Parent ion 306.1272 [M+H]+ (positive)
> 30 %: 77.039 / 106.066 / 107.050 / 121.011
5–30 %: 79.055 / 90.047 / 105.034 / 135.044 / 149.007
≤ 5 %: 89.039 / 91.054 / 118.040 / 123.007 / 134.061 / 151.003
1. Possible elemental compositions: C15H19N3O2S (+0.4 ppm), C9H22Cl2FN5O (+4.5 ppm), C10H19F4N3OS (+4.7 ppm), C16H20NO3P (+6.0 ppm), C7H18ClF2N7O2 (+6.8 ppm); 39 CHNOPSFCl formulas within 10 ppm
2. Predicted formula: C15H19N3O2S
3. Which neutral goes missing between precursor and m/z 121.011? C8H15N3O2
4. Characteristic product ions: 105.034 = benzoyl, 91.054 = benzyl/tropylium, 77.039 = phenyl
5. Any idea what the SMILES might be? CC(C)(C)c1noc(CSCc2ccc(C(N)=O)cc2)n1
6. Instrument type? Bruker timsTOF Pro 2
7. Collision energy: 60 eV
8. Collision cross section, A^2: 165.4
